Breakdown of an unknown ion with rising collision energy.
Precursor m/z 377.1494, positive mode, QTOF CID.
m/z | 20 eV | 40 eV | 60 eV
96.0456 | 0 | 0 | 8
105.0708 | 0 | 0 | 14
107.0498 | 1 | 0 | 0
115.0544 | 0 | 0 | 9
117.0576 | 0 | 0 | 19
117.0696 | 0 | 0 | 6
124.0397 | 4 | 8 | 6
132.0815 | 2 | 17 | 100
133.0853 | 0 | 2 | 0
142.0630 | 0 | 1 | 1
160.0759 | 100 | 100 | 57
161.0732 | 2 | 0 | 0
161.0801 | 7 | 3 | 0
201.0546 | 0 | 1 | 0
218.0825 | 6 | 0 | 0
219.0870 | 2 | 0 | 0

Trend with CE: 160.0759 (C10H10NO+) dominant early, 132.0815 (C9H10N+) dominant late.
1. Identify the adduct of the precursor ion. [M+H]+
2. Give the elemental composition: C22H20N2O4
3. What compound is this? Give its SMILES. C1C(=O)Nc2ccc(C(C)NC(=O)c3occc3COc3ccccc3)cc21
